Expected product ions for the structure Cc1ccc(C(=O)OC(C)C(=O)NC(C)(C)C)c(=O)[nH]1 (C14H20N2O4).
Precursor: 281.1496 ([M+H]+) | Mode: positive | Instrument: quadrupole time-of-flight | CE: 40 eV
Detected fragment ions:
strong (>30%) at m/z 136.0399 [C7H6NO2+].
medium (5-30%) at m/z 80.0497 [C5H6N+] 108.0450 [C6H6NO+].
weak (<5%) at m/z 100.1126 [C6H14N+].
